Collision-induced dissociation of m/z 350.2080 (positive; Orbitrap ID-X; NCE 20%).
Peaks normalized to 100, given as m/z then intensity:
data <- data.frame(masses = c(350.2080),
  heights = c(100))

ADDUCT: [M+H]+
CANDIDATE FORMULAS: C18H33ClFNS (+0.3 ppm), C11H27N9O2S (-0.3 ppm), C19H23N7 (-2.2 ppm), C13H28ClN7O2 (+4.1 ppm); 13 CHNOPSFCl formulas within 5 ppm
FORMULA: C19H23N7
PRECURSOR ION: C19H24N7+
